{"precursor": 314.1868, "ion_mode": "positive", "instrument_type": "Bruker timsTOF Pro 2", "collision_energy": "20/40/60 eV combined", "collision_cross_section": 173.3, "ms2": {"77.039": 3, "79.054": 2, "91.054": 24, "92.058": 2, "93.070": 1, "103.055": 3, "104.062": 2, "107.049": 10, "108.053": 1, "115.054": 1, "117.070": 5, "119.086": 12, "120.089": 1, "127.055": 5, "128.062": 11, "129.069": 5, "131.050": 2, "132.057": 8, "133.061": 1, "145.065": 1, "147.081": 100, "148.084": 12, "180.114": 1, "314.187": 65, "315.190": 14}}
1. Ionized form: [M+H]+
2. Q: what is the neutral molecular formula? C18H23N3O2
3. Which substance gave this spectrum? 1-[2-(2,3-dihydro-1-benzofuran-5-yl)ethyl]-4-(5-methyl-1,2,4-oxadiazol-3-yl)piperidine
4. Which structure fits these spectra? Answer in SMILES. Cc1nc(C2CCN(CCc3ccc4c(c3)CCO4)CC2)no1
